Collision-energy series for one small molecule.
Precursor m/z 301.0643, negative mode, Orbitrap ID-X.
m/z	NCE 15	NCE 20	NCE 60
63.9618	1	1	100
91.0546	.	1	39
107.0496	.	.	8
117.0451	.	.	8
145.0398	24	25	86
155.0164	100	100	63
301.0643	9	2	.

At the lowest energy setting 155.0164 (C7H7O2S-) is the base peak; at the highest, 63.9618 (O2S-) is.
Q: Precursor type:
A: [M-H]-
Q: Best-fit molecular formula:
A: C15H14N2O3S
Q: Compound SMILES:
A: Cc1ccc(S(=O)(=O)N2C(=O)CNc3ccccc32)cc1
